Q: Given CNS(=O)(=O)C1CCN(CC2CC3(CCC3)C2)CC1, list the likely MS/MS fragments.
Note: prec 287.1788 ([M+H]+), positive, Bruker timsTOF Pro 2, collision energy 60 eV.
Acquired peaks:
m/z (Th)|relative abundance
65.038|26
67.054|100
77.039|26
79.054|76
81.070|52
82.064|19
84.081|19
91.051|3
91.055|7
91.058|3
92.057|4
94.076|4
96.081|6
98.097|18
105.070|8
164.142|3
